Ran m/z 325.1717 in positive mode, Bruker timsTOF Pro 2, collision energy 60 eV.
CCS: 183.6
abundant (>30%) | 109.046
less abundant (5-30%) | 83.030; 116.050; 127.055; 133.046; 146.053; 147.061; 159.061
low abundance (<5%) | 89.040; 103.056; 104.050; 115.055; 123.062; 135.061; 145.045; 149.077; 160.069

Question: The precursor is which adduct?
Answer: [M+H]+
Question: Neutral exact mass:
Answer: 324.1638
Question: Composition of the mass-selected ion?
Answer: C20H22FN2O+
Question: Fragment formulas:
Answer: 147.061 C10H8F+; 146.053 C10H7F+; 109.046 C7H6F+
Question: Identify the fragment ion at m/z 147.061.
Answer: C10H8F+
Question: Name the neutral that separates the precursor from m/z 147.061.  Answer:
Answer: C10H14N2O
Question: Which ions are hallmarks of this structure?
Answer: 109.046 = fluorobenzyl
Question: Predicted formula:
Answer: C20H21FN2O
Question: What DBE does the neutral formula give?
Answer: 11
Question: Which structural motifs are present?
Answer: secondary amine, nitrile, benzene ring, aryl fluoride
Question: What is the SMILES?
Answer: N#Cc1ccc(CNCC2(c3ccc(F)cc3)CCOCC2)cc1
Question: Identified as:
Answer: 4-[({[4-(4-fluorophenyl)oxan-4-yl]methyl}amino)methyl]benzonitrile
